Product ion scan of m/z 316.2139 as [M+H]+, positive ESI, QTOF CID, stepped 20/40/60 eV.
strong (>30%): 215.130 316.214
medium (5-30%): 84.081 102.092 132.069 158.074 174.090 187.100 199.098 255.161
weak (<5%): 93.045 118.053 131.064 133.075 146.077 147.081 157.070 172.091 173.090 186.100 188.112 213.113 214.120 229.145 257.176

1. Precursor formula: C17H26N5O+
2. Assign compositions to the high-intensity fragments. 255.161 C15H19N4+, 215.130 C12H15N4+, 199.098 C11H11N4+
3. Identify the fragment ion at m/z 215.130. C12H15N4+
4. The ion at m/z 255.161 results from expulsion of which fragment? C2H7NO
5. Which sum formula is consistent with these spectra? C17H25N5O
6. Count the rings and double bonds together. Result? 8
7. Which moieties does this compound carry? alcohol, tertiary amine, aniline nitrogen, pyridine, piperazine, pyrazole
8. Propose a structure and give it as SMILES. c1ccc(N2CC(C)N(CCO)C(C)C2)nc1-n1cc(C)cn1
